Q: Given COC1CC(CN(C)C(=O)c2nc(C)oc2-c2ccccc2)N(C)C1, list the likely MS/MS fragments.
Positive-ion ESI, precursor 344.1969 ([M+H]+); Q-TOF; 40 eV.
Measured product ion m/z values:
# High (> 30 %)
96.081 128.107
# Mid (5–30 %)
81.058 94.065 186.056
# Low (≤ 5 %)
68.050 79.055 80.050 82.065 85.065 100.076 105.033 130.065 158.060
CCS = 181.2
